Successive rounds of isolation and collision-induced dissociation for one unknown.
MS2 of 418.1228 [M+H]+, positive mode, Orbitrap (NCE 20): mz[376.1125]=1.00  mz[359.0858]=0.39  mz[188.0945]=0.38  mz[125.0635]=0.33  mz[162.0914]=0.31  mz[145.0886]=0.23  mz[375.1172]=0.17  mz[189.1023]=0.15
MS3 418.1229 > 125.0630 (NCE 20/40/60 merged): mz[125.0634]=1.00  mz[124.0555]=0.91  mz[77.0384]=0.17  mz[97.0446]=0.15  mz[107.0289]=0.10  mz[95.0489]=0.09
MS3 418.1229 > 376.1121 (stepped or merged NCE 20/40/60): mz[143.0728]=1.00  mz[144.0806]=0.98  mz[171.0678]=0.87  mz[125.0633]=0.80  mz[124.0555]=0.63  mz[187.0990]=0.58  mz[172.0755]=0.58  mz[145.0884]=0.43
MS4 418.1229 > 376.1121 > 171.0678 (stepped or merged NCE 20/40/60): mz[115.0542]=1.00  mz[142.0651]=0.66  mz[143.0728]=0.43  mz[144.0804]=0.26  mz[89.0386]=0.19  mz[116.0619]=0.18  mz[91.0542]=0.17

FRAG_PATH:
C20H21FN3O4S+ -(C2H2O)-> C18H19FN3O3S+ -(C7H10FN2O2S)-> C11H9NO+
- Neutral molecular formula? C20H20FN3O4S
- SMILES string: CC(=O)Nc1onc(C)c1-c1ccc(C)c(S(=O)(=O)Nc2ccc(F)cc2C)c1
- Identify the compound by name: N-(4-{3-[(4-FLUORO-2-METHYLPHENYL)SULFAMOYL]-4-METHYLPHENYL}-3-METHYL-1,2-OXAZOL-5-YL)ACETAMIDE
